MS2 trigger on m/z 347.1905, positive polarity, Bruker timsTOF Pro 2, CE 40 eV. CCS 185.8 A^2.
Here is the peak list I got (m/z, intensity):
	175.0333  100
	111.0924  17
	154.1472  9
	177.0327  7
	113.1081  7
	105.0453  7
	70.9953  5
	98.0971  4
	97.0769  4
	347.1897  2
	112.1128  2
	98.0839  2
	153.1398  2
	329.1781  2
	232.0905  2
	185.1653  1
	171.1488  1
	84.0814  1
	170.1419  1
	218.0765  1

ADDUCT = [M+H]+
FORMULA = C18H26N4OS
SMILES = CC1CN(Cc2csc(-c3ccccn3)n2)CCN1CC(C)(C)O
NAME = 2-methyl-1-(2-methyl-4-{[2-(pyridin-2-yl)-1,3-thiazol-4-yl]methyl}piperazin-1-yl)propan-2-ol
